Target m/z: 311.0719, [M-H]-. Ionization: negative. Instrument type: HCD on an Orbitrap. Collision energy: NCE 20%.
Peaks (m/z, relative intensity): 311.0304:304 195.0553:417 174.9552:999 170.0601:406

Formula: C14H12N6OS
